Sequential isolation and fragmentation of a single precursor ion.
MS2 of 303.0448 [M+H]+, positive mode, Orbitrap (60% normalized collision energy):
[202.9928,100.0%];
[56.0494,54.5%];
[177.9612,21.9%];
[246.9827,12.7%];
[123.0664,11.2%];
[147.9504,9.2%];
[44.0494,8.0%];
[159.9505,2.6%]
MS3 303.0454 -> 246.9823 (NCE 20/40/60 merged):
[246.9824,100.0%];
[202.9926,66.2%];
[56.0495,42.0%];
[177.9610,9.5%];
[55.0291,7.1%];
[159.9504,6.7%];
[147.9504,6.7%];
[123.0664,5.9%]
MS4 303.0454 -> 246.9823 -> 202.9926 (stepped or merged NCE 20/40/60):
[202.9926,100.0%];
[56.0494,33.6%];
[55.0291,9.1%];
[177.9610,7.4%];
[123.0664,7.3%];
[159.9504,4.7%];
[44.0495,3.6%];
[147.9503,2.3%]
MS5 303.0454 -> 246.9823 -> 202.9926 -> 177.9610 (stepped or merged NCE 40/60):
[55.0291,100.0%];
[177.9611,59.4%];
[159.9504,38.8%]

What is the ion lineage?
C10H16BrN4O2+ -(C4H8)-> C6H8BrN4O2+ -(CO2)-> C5H8BrN4+
What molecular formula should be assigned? C10H15BrN4O2
What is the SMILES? CC(C)(C)OC(=O)N1CCn2c(Br)nnc2C1
